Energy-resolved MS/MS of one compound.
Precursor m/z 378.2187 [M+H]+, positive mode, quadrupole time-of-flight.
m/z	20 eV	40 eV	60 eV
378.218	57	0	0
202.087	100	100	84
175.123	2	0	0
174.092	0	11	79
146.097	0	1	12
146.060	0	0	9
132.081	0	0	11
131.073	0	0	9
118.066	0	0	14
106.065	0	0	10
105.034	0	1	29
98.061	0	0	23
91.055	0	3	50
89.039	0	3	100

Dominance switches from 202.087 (C12H12NO2+) to 89.039 (C7H5+) across the collision energy range.
fragments: 202.087 C12H12NO2+, 174.092 C11H12NO+, 146.097 C10H12N+, 132.081 C9H10N+, 118.066 C8H8N+, 106.065 C7H8N+, 105.034 C7H5O+, 98.061 C5H8NO+
formula: C23H27N3O2
smiles: Cc1ccccc1N1CCN(C(=O)c2ccc(CN3CCCC3=O)cc2)CC1
name: 1-({4-[4-(2-methylphenyl)piperazine-1-carbonyl]phenyl}methyl)pyrrolidin-2-one
